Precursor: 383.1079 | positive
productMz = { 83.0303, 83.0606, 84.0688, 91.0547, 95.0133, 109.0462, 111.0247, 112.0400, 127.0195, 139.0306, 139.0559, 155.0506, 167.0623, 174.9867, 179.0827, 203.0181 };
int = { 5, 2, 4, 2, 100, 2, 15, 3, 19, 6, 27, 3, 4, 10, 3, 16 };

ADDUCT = [M+H]+
CANDIDATE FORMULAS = C17H19FN2O5S (+2.0 ppm), C25H18O2S (-5.6 ppm), C15H27O5PS2 (-8.2 ppm), C13H20F6N2S2 (+8.9 ppm); 168 CHNOPSFCl formulas within 10 ppm
FORMULA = C17H19FN2O5S
SMILES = CCOc1cc(S(=O)(=O)N2CCN(C(=O)c3ccco3)CC2)ccc1F
NAME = 1-(3-ethoxy-4-fluorobenzenesulfonyl)-4-(furan-2-carbonyl)piperazine
INSTRUMENT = Bruker timsTOF Pro 2
COLLISION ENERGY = 40 eV
CCS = 187.2
